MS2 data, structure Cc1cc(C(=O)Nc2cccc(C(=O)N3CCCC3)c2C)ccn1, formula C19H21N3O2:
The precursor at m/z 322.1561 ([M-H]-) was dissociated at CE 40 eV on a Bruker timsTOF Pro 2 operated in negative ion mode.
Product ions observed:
                #               m/z RelativeIntensity               Ion
                1           92.0498               100            C6H6N-
                2          184.0381                10
                3          206.0837                 5         C14H10N2-
                4          229.0982                29       C13H13N2O2-
                5          237.0471                10
                6          304.1456                46        C19H18N3O-
                7          322.1578                17       C19H20N3O2-
Ion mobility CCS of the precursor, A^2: 203.6
